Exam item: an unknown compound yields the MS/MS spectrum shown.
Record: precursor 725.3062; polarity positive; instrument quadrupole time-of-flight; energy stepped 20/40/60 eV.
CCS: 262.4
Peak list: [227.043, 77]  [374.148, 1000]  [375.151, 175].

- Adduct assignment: [2M+Na]+
- Neutral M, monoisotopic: 351.1583
- State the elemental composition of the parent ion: C40H42N6NaO6+
- Fragment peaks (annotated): 374.148 C20H21N3NaO3+; 227.043 C10H8N2NaO3+
- Assignment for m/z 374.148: C20H21N3NaO3+
- What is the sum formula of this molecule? C20H21N3O3
- Hydrogen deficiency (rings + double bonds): 12
- Functional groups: urea, benzene ring
- Proposed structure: c12ccccc1CCN(C(=O)NCCn1c(=O)oc3ccccc31)C2C
